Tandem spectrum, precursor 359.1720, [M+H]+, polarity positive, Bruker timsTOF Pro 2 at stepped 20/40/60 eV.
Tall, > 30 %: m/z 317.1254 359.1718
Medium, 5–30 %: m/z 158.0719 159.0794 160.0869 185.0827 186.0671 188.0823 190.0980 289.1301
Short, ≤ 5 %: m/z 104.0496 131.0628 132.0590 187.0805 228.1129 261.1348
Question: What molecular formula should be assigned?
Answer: C18H22N4O4
Question: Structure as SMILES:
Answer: CC(C)n1ncc2c(C(=O)N3CCOC(C(=O)O)C3)cc(C3CC3)nc21
Question: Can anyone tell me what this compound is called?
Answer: 4-[6-cyclopropyl-1-(propan-2-yl)-1H-pyrazolo[3,4-b]pyridine-4-carbonyl]morpholine-2-carboxylic acid
